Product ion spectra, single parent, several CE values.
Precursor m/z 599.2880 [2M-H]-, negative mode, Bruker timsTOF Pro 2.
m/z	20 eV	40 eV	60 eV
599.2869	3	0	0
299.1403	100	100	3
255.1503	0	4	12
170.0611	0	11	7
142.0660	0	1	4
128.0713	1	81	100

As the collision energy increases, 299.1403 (C17H19N2O3-) gives way to 128.0713 (C6H10NO2-) as the dominant ion.
FRAGMENTS	299.1403 C17H19N2O3-; 255.1503 C16H19N2O-; 170.0611 C11H8NO-; 128.0713 C6H10NO2-
FORMULA	C17H20N2O3
SMILES	Cc1ccc2c(CC(=O)N3CCCC(C(=O)O)C3)c[nH]c2c1
